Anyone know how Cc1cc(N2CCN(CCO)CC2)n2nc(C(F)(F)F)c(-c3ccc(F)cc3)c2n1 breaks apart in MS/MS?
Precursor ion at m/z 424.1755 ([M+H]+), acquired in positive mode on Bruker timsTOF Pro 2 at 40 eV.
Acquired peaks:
strong (>30%): 337.1074
medium (5-30%): 115.0869 242.1086 296.0807 424.1755
weak (<5%): 70.0650 88.0756 114.0915 277.0877 297.0888 310.0956 363.1224
CCS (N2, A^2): 196.5
